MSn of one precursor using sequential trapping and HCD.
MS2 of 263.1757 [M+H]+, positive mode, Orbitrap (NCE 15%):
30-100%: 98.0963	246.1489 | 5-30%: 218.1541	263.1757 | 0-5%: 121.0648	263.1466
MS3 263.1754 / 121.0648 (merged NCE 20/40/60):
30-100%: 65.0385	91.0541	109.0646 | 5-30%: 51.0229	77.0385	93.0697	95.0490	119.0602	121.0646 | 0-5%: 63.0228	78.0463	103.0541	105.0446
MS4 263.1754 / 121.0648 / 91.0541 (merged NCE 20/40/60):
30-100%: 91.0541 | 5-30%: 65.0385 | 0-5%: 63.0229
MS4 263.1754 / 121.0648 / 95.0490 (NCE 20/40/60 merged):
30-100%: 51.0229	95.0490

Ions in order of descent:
C15H23N2O2+, minus C7H14N2O gives C8H9O+, minus CH2O gives C7H7+
C15H23N2O2+, minus C7H14N2O gives C8H9O+, minus C2H2 gives C6H7O+
Formula: C15H22N2O2
Smiles: CC1CCN(C(=O)COc2cccc(CN)c2)CC1
